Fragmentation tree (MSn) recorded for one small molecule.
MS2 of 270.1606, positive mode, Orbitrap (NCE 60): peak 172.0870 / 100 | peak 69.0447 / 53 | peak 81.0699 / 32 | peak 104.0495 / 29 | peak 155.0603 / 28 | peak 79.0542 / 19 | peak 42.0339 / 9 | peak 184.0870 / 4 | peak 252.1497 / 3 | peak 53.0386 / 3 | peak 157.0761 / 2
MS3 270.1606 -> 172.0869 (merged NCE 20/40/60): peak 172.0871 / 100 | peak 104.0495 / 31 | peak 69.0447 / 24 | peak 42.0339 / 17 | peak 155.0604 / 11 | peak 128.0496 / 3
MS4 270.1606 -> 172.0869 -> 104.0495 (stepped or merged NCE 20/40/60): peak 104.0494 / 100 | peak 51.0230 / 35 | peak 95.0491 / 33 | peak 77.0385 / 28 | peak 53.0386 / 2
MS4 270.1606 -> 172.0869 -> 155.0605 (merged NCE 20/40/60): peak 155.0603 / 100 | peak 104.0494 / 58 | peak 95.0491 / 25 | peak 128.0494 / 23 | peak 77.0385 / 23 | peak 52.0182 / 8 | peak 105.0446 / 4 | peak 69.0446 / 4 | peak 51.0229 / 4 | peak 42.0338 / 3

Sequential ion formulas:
C16H20N3O+ -(C6H10O)-> C10H10N3+ -(H3N)-> C10H7N2+
ADDUCT: [M+H]+
FORMULA: C16H19N3O
SMILES: OC1CCCCC1Nc1ccnc(-c2ccccc2)n1
